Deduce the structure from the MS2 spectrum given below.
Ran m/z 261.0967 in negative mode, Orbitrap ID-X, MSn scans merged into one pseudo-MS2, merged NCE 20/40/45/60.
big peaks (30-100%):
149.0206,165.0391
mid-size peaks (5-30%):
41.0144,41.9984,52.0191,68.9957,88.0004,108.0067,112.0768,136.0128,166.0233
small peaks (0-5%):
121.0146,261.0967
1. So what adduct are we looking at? [M-H]-
2. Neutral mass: 262.1041
3. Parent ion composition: C10H12F3N4O-
4. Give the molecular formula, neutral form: C10H13F3N4O
5. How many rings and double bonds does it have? 5
6. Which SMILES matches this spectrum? O=C(NCc1nc(C(F)(F)F)n[nH]1)C1CCCC1
